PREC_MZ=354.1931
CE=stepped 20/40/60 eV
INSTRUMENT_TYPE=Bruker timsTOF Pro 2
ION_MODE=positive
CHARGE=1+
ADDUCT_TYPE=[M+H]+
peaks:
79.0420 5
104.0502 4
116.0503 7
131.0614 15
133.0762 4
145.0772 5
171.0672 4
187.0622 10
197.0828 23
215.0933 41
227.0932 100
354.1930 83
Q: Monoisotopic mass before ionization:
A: 353.1852
Q: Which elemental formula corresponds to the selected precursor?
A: C19H24N5O2+
Q: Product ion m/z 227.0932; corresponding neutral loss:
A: C7H13NO
Q: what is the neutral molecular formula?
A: C19H23N5O2
Q: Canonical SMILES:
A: O=C(Nc1cc(-c2ccncc2)n[nH]1)C1CN(C(=O)C2CCCCC2)C1
Q: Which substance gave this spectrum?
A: 1-cyclohexanecarbonyl-N-[3-(pyridin-4-yl)-1H-pyrazol-5-yl]azetidine-3-carboxamide
